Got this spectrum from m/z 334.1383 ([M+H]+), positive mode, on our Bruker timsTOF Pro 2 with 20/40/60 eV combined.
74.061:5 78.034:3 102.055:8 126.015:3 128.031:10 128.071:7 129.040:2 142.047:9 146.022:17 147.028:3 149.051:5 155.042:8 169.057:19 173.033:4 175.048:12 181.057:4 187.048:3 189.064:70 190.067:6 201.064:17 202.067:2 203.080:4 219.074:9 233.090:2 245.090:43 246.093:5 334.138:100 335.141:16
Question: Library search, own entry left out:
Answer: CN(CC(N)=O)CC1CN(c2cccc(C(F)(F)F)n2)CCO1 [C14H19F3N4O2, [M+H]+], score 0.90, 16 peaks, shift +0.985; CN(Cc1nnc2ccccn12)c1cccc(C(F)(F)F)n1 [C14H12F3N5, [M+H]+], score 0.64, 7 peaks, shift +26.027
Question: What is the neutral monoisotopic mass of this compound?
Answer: 333.1300
Question: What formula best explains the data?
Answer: C14H18F3N3O3
Question: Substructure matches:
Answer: carboxylic acid; tertiary amine; pyridine; morpholine; trifluoromethyl
Question: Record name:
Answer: 2-[methyl({4-[6-(trifluoromethyl)pyridin-2-yl]morpholin-2-yl}methyl)amino]acetic acid
Question: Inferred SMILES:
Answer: CN(CC(=O)O)CC1CN(c2cccc(C(F)(F)F)n2)CCO1
